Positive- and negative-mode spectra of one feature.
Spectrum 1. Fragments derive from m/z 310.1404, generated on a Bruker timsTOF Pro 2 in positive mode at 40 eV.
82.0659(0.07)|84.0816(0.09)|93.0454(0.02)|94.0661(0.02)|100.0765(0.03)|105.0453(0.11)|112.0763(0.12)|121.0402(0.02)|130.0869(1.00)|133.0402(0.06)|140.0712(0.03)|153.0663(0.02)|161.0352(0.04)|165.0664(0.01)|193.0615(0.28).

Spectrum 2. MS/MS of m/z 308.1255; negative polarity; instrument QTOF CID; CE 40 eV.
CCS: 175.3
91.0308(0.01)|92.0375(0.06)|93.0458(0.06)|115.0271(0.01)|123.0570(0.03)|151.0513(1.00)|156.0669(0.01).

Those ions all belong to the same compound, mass 309.1331 from 310.1404 as [M+H]+, 309.1328 from 308.1255 as [M-H]-.
1. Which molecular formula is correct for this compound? C14H19N3O5
2. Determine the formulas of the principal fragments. from the [M+H]+ precursor, 193.0615 C9H9N2O3+; 130.0869 C6H12NO2+; 112.0763 C6H10NO+; 105.0453 C6H5N2+; 84.0816 C5H10N+
3. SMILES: COC(=O)c1cccc(NC(=O)CN2CC(O)CC(O)C2)n1
